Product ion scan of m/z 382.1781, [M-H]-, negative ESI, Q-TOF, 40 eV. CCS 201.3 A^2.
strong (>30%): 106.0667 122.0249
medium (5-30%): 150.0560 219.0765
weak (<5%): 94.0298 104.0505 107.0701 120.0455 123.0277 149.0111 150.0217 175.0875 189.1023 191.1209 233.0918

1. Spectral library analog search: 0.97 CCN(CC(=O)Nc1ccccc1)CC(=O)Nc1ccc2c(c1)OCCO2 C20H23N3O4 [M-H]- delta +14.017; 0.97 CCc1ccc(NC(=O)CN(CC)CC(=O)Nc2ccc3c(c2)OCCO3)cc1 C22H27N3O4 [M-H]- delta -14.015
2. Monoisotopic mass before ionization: 383.1845
3. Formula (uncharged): C21H25N3O4
4. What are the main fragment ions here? 233.0918 C12H13N2O3-; 219.0765 C11H11N2O3-; 150.0560 C8H8NO2-; 122.0249 C6H4NO2-; 120.0455 C7H6NO-; 106.0667 C7H8N-
5. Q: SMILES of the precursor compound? CCN(CC(=O)Nc1ccc(C)cc1)CC(=O)Nc1ccc2c(c1)OCCO2
